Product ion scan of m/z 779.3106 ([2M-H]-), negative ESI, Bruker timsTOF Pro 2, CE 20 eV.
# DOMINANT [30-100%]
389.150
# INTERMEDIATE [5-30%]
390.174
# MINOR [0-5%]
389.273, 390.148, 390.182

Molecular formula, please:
C23H22N2O4
Which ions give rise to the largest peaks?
389.150 C23H21N2O4-
